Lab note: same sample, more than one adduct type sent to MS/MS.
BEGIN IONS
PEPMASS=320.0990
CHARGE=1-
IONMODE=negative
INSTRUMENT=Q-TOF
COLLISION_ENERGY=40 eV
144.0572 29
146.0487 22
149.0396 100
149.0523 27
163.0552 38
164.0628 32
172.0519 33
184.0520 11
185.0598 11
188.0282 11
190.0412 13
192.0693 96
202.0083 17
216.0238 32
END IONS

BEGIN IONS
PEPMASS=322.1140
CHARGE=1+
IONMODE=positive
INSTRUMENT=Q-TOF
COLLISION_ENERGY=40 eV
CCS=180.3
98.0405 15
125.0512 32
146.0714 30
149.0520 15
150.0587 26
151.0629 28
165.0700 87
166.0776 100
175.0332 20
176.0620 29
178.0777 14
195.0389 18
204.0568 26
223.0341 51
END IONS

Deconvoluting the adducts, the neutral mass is 321.1063 from 320.0990 as [M-H]-; 321.1067 from 322.1140 as [M+H]+.
{"formula": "C14H16FN5OS", "smiles": "C=C(C)CSCC(=O)Nc1cc(-n2nnnc2C)ccc1F"}
